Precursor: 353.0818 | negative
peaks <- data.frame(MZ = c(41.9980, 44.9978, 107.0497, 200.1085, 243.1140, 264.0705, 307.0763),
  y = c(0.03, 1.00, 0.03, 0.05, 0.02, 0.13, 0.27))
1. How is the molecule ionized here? [M+HCOO]-
2. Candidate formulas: C14H16N2O4S (+1.7 ppm), C15H12N6S (-2.7 ppm), C7H11ClF2N10 (+3.6 ppm); 34 CHNOPSFCl formulas within 5 ppm
3. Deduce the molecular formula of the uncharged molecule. C14H16N2O4S
4. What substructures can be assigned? sulfone; urea; benzene ring
5. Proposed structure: CN1C(=O)NC2c3ccccc3OC13CCCS(=O)(=O)C23
6. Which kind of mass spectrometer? Orbitrap ID-X
7. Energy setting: NCE 15/20/60 merged
